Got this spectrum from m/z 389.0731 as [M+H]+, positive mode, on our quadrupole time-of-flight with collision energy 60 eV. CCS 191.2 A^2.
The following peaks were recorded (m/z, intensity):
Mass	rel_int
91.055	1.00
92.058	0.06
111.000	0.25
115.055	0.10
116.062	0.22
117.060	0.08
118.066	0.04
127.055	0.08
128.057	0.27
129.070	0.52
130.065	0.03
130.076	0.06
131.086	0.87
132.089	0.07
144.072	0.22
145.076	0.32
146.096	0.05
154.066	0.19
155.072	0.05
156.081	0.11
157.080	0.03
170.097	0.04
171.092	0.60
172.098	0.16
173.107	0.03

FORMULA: C19H17ClN2O3S
RDBE: 12
GROUPS: sulfone, benzene ring, aryl chloride
SMILES: Clc1ccc(S(=O)(=O)Cc2nc(C3CCCc4ccccc43)no2)cc1
